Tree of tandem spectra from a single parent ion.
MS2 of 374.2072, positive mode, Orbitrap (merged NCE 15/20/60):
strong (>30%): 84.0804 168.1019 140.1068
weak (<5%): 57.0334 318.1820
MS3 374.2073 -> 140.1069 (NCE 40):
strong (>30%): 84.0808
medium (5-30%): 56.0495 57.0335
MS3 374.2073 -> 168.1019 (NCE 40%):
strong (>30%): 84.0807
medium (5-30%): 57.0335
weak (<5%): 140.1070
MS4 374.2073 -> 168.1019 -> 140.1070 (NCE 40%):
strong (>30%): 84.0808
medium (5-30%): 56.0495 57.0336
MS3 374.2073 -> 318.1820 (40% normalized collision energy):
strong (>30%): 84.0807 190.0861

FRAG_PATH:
C20H28N3O4+ -(C12H14N2O3)-> C8H14NO+
C20H28N3O4+ -(C11H14N2O2)-> C9H14NO2+ -(CO)-> C8H14NO+
C20H28N3O4+ -(C3H4O)-> C17H24N3O3+
Adduct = [M+H]+
Formula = C20H27N3O4
Smiles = CCC(=O)N1CCCCC1C(=O)NC1CC(=O)N(c2cccc(OC)c2)C1
